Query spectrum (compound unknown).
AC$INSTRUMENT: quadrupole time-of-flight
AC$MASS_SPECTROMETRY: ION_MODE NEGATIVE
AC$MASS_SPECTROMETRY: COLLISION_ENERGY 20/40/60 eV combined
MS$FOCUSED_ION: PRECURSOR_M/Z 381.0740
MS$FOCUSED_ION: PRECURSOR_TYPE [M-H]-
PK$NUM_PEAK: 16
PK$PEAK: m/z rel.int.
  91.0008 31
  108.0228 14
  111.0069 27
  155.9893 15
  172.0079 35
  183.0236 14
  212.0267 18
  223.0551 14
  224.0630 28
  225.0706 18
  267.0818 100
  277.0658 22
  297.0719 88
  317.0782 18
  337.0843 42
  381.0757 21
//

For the [M-H]- case the neutral comes to 381.0740 + 1.0073 = 382.0813 Da.
Searched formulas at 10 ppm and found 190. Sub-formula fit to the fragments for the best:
C14H17F3N2O5S +0.7 ppm, 100%
C11H12FN10O3P -0.7 ppm, 100%
C12H14N8O5S +1.3 ppm, 100%
No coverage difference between C14H17F3N2O5S and C12H14N8O5S was observed; formula = C14H17F3N2O5S (+0.7 ppm, RDBE 6).
Sub-formulas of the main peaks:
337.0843 C13H16F3N2O3S-, loss of carbon dioxide (CO2)
317.0782 C13H15F2N2O3S-, loss of CHFO2
297.0719 C13H14FN2O3S-, loss of CH2F2O2
225.0706 C10H13N2O2S-, loss of C4H3F3O3
212.0267 C8H8N2O3S-, loss of C6H8F3O2
183.0236 C7H7N2O2S-, loss of C7H9F3O3
172.0079 C6H6NO3S-, loss of C8H10F3NO2
111.0069 C3H2F3O-, loss of C11H14N2O4S
91.0008 C3HF2O-, loss of C11H15FN2O4S
Pieces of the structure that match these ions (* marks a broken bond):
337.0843 *c1cc(S(N)(=O)=O)ccc1N1CC(C(F)(F)F)OC(C)(C)C1
111.0069 *CC(O*)C(F)(F)F
The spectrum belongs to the C14H17F3N2O5S compound CC1(C)CN(c2ccc(S(N)(=O)=O)cc2C(=O)O)CC(C(F)(F)F)O1.
